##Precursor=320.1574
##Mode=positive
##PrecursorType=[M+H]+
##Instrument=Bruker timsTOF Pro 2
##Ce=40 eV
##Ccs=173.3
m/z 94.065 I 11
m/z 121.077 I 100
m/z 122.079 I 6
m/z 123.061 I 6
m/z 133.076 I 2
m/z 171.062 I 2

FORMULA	C17H19F2N3O
GROUPS	tertiary amine; benzene ring; pyridine
SMILES	Cc1ccc(OC(F)F)c(CN2CCc3nccc(N)c3C2)c1
